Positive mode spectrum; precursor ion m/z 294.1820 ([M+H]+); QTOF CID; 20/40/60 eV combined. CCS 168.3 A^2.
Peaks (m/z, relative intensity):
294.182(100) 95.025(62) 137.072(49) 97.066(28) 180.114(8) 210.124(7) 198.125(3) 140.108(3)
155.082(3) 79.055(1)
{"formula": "C15H23N3O3", "groups": "amide; morpholine; imidazole", "smiles": "C1CCC2(CO1)CN(C(=O)c1cn(C(C)C)cn1)CCO2"}
